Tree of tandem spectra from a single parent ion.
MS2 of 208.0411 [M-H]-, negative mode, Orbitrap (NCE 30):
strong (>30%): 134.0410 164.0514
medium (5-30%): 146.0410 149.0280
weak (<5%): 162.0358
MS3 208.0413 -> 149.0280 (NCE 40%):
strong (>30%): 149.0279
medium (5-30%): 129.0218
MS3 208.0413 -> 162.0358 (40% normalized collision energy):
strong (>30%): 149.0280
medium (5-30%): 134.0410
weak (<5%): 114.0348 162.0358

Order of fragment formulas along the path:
C10H7FNO3- -(C2H3O2)-> C8H4FNO-
C10H7FNO3- -(CH2O2)-> C9H5FNO-
Q: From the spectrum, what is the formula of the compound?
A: C10H8FNO3
Q: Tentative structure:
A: O=C(O)CN1C(=O)Cc2cc(F)ccc21
